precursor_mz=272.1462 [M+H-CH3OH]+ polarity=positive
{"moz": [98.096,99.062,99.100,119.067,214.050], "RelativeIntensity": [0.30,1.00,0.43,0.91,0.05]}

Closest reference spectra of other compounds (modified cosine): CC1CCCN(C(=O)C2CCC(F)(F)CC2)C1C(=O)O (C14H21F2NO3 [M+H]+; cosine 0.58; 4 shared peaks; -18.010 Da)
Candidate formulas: C10H21N7O4 (-1.2 ppm), C15H23F2NO3 (+1.8 ppm), C12H24F3NO4 (-2.0 ppm); 16 CHNOPSFCl formulas within 10 ppm
Which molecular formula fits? C15H23F2NO3
State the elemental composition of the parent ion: C14H20F2NO2+
Fragment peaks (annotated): 119.067 C6H9F2+, 99.062 C6H8F+, 98.096 C6H12N+
Report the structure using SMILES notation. COC(=O)C(C)N(C(=O)C1CCC(F)(F)CC1)C1CCC1
Which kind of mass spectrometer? Bruker timsTOF Pro 2
Collision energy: 40 eV
Collision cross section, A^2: 160.4
